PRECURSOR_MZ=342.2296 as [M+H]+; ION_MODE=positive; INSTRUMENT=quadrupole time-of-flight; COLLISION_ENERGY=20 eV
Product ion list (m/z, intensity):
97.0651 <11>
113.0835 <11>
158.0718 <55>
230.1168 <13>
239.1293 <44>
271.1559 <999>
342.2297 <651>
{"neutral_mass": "341.2216", "precursor_ion": "C19H28N5O+", "fragments": "271.1559 C15H19N4O+, 239.1293 C14H15N4+, 158.0718 C9H8N3+", "neutral_losses": "C4H9N (pyrrolidine) to 271.1559", "formula": "C19H27N5O", "rdbe": "9", "groups": "methoxy; tertiary amine; benzene ring; pyrrolidine", "smiles": "COC1CC(CN2CCCC2)N(Cc2cnn(-c3ccccc3)n2)C1", "name": "4-{[(2S,4S)-4-methoxy-2-[(pyrrolidin-1-yl)methyl]pyrrolidin-1-yl]methyl}-2-phenyl-2H-1,2,3-triazole"}
